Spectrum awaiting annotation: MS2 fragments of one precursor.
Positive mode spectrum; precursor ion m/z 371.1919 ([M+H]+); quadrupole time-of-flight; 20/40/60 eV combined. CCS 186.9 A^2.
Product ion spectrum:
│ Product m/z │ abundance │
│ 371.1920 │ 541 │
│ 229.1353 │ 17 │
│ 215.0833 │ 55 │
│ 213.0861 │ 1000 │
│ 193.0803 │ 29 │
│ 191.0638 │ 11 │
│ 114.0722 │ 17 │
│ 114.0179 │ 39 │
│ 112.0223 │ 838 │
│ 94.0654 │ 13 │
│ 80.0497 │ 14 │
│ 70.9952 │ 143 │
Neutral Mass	370.1839
Precursor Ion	C17H28FN4O2S+
Fragments	213.0861 C10H14FN2S+
Formula	C17H27FN4O2S
Rdbe	6
Groups	amide; tertiary amine; morpholine; pyrrolidine; thiazole
Smiles	c1(C)nc(CN2CC(F)CC2CN(C)CC(=O)N2CCOCC2)cs1
